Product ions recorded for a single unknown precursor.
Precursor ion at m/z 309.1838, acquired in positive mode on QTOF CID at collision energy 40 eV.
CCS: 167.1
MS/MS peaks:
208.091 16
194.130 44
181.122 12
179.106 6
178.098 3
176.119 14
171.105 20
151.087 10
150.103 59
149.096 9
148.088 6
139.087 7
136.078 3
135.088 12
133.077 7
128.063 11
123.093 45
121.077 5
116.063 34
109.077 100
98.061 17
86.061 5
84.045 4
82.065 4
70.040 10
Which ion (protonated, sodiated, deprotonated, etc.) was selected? [M+H]+
Give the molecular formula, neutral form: C14H21FN6O
What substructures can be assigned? tertiary amine, morpholine, pyrazole
Q: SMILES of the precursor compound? Cc1n[nH]c(C)c1C1COCCN1Cc1ncnn1CCF
What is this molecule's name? 3-(3,5-dimethyl-1H-pyrazol-4-yl)-4-{[1-(2-fluoroethyl)-1H-1,2,4-triazol-5-yl]methyl}morpholine
